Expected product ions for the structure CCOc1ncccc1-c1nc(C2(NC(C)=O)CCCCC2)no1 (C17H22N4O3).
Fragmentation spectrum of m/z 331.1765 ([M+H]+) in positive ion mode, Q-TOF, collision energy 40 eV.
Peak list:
#M/Z,Int.
81.0708,12
94.0298,7
98.0972,100
122.0244,65
150.0556,40
244.1089,5
272.1401,5
CCS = 176.5
